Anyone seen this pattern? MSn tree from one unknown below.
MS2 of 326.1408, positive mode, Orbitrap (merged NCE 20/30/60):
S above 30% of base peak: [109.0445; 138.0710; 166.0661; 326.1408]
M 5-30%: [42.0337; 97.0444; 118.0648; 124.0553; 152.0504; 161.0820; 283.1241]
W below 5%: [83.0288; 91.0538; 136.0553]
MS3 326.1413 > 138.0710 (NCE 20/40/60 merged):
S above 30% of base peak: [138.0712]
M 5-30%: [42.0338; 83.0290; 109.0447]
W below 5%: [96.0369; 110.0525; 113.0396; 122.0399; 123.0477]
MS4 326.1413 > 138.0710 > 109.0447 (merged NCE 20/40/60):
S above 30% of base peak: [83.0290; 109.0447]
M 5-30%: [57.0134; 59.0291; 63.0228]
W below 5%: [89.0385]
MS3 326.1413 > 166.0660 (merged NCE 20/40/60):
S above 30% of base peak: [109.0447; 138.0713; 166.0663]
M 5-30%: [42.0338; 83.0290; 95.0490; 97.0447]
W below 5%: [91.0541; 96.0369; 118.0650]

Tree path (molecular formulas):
C17H17FN5O+ -(C9H8N4O)-> C8H9FN+ -(CH3N)-> C7H6F+
C17H17FN5O+ -(C8H8N4)-> C9H9FNO+
Give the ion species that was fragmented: [M+H]+. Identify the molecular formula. C17H16FN5O. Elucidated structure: Cc1ccc(-c2nnn(CC(=O)N(C)c3ccc(F)cc3)n2)cc1.
